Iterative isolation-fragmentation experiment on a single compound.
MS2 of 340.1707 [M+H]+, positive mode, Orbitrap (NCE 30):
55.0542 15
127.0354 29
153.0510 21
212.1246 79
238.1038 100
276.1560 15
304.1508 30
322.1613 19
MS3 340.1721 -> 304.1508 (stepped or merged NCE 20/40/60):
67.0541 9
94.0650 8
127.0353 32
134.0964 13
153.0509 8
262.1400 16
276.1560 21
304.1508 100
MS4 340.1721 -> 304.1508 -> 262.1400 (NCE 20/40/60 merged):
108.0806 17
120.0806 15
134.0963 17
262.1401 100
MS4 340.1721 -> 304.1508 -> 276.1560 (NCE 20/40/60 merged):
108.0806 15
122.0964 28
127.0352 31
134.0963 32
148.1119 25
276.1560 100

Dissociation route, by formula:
C18H24F2NO3+ -(H4O2)-> C18H20F2NO+ -(C2H2O)-> C16H18F2N+
C18H24F2NO3+ -(H4O2)-> C18H20F2NO+ -(CO)-> C17H20F2N+
Based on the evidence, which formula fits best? C18H23F2NO3. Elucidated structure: O=C(C(O)C1(O)CCC1)N1CCC(Cc2cc(F)ccc2F)CC1. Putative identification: 1-{4-[(2,5-difluorophenyl)methyl]piperidin-1-yl}-2-hydroxy-2-(1-hydroxycyclobutyl)ethan-1-one.
